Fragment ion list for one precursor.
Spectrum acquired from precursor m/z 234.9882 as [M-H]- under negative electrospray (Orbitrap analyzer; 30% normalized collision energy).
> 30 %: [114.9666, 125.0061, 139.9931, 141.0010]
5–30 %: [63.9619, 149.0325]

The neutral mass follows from [M-H]- as 234.9882 + 1.0073 = 235.9955 Da.
Accurate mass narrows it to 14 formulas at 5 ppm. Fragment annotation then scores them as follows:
C8H6F2O4S 0.0 ppm, 98%
C5H4F4O6 +4.6 ppm, 65%
C11H8O2S2 -4.6 ppm, 72%
C11H5FO3S +4.8 ppm, 53%
C5H7F3O5S -4.9 ppm, 98%
Fragment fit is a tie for C8H6F2O4S and C5H7F3O5S. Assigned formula C8H6F2O4S (0.0 ppm, RDBE 5).
Annotated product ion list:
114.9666 CHF2O2S-, loss of C7H4O2
63.9619 O2S-, loss of C8H5F2O2
Fragmentation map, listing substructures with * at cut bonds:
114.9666 *S(=O)(=O)C(F)F
Verdict: OC(=O)c1ccc(S(=O)(=O)C(F)F)cc1 (formula C8H6F2O4S).
